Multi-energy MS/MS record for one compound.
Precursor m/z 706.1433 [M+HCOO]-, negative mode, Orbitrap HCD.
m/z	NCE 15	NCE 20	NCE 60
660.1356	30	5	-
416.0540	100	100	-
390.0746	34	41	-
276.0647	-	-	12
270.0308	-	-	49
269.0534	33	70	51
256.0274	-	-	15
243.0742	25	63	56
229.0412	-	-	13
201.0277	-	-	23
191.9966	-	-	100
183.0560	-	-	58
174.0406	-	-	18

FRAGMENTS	660.1356 C32H22ClF3N7O4-; 191.9966 C8H3ClN3O-; 183.0560 C11H7N2O-
FORMULA	C32H23ClF3N7O4
SMILES	O=C(Nc1cccc(-c2nc(-c3ccc(NC(=O)c4cccnc4)cc3Cl)no2)c1)Nc1ccc(NC(=O)C2CC2)c(C(F)(F)F)c1
NAME	EGFR-IN-8
